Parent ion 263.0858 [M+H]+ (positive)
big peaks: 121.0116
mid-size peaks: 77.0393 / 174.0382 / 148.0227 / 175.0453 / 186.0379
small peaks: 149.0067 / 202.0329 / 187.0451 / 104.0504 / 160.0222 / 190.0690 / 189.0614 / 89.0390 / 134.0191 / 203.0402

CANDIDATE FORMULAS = C12H19ClO2S (-3.5 ppm), C13H14N2O2S (+3.5 ppm), C11H16FO4P (+5.7 ppm), C7H17Cl2FN4O (+8.3 ppm), C7H14ClF3N4O (-8.8 ppm); 32 CHNOPSFCl formulas within 10 ppm
FORMULA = C13H14N2O2S
FRAGMENTS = 186.0379 C11H8NS+; 175.0453 C10H9NS+; 174.0382 C10H8NS+; 148.0227 C8H6NS+; 77.0393 C6H5+
DIAGNOSTIC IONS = 77.0393 = phenyl
NAME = 2-hydroxy-5-[2-(propan-2-yl)-1,3-thiazol-4-yl]benzamide
SMILES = CC(C)c1nc(-c2ccc(O)c(C(N)=O)c2)cs1
INSTRUMENT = Bruker timsTOF Pro 2
COLLISION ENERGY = 60 eV
CCS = 162.5
